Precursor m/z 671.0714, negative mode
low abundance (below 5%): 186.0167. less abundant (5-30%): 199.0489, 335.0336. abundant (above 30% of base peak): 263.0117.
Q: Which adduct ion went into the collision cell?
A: [2M-H]-
Q: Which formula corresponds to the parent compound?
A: C12H11F3N2O4S
Q: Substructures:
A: carboxylic acid; nitrile; sulfonamide; benzene ring; trifluoromethyl
Q: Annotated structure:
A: CN(CCC(=O)O)S(=O)(=O)c1ccc(C(F)(F)F)c(C#N)c1
Q: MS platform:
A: Bruker timsTOF Pro 2
Q: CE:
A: 40 eV
Q: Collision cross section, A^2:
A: 219.0
